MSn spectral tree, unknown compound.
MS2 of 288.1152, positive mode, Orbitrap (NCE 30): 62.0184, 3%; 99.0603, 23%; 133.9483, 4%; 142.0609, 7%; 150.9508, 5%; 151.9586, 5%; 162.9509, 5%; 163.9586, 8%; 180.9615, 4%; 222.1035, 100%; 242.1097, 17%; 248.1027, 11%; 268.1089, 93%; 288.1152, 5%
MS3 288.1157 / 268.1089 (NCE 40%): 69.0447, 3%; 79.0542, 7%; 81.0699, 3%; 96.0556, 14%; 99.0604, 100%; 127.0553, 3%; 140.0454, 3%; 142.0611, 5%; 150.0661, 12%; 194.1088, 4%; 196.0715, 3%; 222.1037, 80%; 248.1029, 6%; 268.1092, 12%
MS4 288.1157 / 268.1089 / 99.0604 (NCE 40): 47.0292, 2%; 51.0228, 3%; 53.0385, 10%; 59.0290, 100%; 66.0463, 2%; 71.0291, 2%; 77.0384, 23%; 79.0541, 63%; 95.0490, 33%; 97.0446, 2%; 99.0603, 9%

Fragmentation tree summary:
C12H16F2N3O3+, minus FH gives C12H15FN3O3+, minus C6H7N3O3 gives C6H8F+
1. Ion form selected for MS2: [M+H]+
2. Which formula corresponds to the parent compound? C12H15F2N3O3
3. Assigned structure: O=C(O)Cn1cc(NC(=O)C2CCC(F)(F)CC2)cn1
